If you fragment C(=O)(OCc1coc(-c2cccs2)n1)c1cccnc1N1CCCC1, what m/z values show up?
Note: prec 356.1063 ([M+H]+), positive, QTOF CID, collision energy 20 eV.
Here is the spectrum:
strong (>30%): 164.0172
medium (5-30%): 109.0110 136.0223 175.0875 356.1080
CCS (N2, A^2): 182.5
